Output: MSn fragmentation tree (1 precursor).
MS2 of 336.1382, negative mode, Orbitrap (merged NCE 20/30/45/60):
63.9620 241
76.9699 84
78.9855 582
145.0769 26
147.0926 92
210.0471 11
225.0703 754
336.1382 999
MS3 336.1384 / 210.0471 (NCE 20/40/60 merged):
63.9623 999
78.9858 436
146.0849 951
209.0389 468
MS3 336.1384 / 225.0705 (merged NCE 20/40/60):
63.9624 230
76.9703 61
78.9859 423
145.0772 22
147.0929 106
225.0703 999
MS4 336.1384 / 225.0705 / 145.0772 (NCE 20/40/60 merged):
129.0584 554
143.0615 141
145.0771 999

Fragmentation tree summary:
C16H22N3O3S-, minus C7H12NO gives C9H10N2O2S-
C16H22N3O3S-, minus C6H9NO gives C10H13N2O2S-, minus CH4O2S gives C9H9N2-
Adduct: [M-H]-
What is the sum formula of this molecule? C16H23N3O3S
Structure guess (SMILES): CS(=O)(=O)Nc1cccc2c1CCN(C(=O)NCC1CCC1)C2
Proposed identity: N-(cyclobutylmethyl)-5-methanesulfonamido-1,2,3,4-tetrahydroisoquinoline-2-carboxamide
